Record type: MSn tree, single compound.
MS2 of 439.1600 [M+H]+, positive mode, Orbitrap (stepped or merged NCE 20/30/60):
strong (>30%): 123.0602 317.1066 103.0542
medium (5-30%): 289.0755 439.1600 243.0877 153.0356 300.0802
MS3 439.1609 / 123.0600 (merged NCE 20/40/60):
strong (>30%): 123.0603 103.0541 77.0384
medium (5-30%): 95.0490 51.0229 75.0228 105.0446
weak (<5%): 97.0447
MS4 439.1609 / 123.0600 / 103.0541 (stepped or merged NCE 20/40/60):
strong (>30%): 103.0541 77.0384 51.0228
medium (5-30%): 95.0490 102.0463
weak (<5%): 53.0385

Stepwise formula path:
C23H24FN4O2S+, minus C15H16N4O2S gives C8H8F+, minus FH gives C8H7+
{"formula": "C23H23FN4O2S", "class": "Benzene and substituted derivatives / Benzoic acids and derivatives", "smiles": "CC(NC(=O)c1ccc(Oc2nccnc2N2CCSCC2)cc1)c1ccc(F)cc1"}
